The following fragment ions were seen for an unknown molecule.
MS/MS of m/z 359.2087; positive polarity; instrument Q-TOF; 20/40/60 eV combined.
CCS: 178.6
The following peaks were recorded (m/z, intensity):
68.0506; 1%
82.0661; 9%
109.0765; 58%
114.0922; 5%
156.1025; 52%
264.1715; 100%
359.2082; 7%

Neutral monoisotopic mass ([M+H]+): 359.2087 - 1.0073 = 358.2014 Da
My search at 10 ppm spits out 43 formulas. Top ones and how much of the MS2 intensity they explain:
C16H27FN4O4 -0.6 ppm, 100%
C12H26N10OS +0.7 ppm, 100%
C19H26N4O3 +2.6 ppm, 100%
Candidate C19H26N4O3 preferred (+2.6 ppm, RDBE 9); candidates such as C16H27FN4O4 achieve the same coverage only with more heteroatom kinds.
Interpreting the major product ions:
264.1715 C14H22N3O2+, loss of C5H5NO
156.1025 C8H14NO2+, loss of C11H13N3O
114.0922 C6H12NO+, loss of C13H15N3O2
109.0765 C6H9N2+, loss of C13H18N2O3
82.0661 C5H8N+, loss of C14H19N3O3
Answer: 3-(3,5-dimethyl-1H-pyrazol-4-yl)-1-[(2S,4R)-4-methoxy-2-[(pyridin-3-yloxy)methyl]pyrrolidin-1-yl]propan-1-one; C19H26N4O3; COC1CC(COc2cccnc2)N(C(=O)CCc2c(C)n[nH]c2C)C1
